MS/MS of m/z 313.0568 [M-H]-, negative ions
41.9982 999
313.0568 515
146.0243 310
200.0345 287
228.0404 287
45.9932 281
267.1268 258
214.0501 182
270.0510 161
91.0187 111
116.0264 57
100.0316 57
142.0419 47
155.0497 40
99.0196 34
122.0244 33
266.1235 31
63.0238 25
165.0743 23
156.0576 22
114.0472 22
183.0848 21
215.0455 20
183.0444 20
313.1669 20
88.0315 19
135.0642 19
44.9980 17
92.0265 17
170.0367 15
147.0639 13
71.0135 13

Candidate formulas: C9H16ClF5N2S (-0.7 ppm), C10H15FO10 (-2.7 ppm), C14H10N4O5 (-3.3 ppm), C8H15ClN4O7 (+3.7 ppm); 33 CHNOPSFCl formulas within 5 ppm. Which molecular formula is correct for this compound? C14H10N4O5. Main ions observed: 270.0510 C13H8N3O4-; 228.0404 C11H6N3O3-; 200.0345 C11H6NO3-; 45.9932 NO2-; 41.9982 CNO-. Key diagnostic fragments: 41.9982 = cyanate. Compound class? Organoheterocyclic compounds > Azolidines > Imidazolidines. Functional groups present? imide, nitro, urea, benzene ring, furan. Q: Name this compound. dantrolene. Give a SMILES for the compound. O=C1CN(N=Cc2ccc(-c3ccc([N+](=O)[O-])cc3)o2)C(=O)N1. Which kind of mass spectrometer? Orbitrap ID-X, MSn scans merged into one pseudo-MS2. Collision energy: stepped or merged NCE 20/30/40/60.
